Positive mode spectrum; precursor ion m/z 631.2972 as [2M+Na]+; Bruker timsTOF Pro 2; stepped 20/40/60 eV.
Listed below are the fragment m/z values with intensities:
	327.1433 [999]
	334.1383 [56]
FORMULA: C15H20N4O3
PRECURSOR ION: C30H40N8NaO6+
FRAGMENTS: 327.1433 C15H20N4NaO3+
